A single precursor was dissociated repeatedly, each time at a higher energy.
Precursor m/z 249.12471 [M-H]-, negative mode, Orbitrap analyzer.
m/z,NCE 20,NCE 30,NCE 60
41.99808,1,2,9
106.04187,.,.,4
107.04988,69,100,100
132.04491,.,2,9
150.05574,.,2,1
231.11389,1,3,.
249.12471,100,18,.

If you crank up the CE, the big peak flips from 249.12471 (C13H17N2O3-) to 107.04988 (C7H7O-).
{"fragments": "107.04988 C7H7O-", "formula": "C13H18N2O3", "smiles": "Cc1cc(C(=O)NCCCCC(N)=O)ccc1O"}
